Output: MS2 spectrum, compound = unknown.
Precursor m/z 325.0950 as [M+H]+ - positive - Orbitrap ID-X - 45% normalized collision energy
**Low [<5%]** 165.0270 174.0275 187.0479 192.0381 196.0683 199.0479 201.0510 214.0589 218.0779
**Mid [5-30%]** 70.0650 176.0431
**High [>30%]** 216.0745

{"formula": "C11H15F3N4O2S", "rdbe": "5", "groups": "aniline nitrogen; sulfonamide; pyrrolidine; pyrimidine; trifluoromethyl", "smiles": "CN(C1CCN(c2nccc(C(F)(F)F)n2)C1)S(C)(=O)=O", "name": "N-methyl-N-{1-[4-(trifluoromethyl)pyrimidin-2-yl]pyrrolidin-3-yl}methanesulfonamide"}
